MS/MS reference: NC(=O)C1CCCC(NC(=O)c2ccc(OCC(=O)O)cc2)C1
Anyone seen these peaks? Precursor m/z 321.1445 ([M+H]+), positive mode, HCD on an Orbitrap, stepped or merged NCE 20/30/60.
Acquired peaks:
111.0438 [2%];
121.0281 [67%];
125.1073 [15%];
179.0340 [100%];
304.1185 [2%];
321.1445 [3%]
